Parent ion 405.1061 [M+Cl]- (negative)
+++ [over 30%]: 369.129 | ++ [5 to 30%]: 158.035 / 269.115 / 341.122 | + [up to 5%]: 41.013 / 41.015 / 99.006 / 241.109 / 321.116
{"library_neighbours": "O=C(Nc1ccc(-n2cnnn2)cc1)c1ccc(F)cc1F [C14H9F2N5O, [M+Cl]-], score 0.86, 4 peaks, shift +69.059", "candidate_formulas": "C15H17F3N6O2 (+0.5 ppm), C9H23Cl2F3N8 (-2.1 ppm), C10H18ClF3N10 (+2.8 ppm); 50 CHNOPSFCl formulas within 5 ppm", "formula": "C15H17F3N6O2", "precursor_ion": "C15H17ClF3N6O2-", "fragments": "369.129 C15H16F3N6O2-; 269.115 C13H13N6O-", "name": "N-[4-(1H-1,2,3,4-tetrazol-1-yl)phenyl]-3-(2,2,2-trifluoroethoxy)piperidine-1-carboxamide", "smiles": "O=C(Nc1ccc(-n2cnnn2)cc1)N1CCCC(OCC(F)(F)F)C1", "instrument": "Orbitrap ID-X", "collision_energy": "NCE 20%"}
